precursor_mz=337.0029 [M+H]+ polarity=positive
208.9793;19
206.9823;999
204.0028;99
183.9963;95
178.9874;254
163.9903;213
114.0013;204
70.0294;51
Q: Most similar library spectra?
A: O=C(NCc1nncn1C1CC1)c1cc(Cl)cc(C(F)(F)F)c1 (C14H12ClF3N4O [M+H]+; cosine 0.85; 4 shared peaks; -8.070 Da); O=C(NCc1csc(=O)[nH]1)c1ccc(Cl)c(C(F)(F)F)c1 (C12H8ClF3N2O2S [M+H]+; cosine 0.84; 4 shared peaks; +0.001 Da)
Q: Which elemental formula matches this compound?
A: C12H8ClF3N2O2S
Q: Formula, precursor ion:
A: C12H9ClF3N2O2S+
Q: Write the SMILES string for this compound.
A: O=C(NCc1csc(=O)[nH]1)c1ccc(Cl)cc1C(F)(F)F
Q: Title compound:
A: 4-chloro-N-[(2-oxo-2,3-dihydro-1,3-thiazol-4-yl)methyl]-2-(trifluoromethyl)benzamide
Q: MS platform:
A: Bruker timsTOF Pro 2
Q: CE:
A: 40 eV
Q: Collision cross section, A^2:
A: 169.2
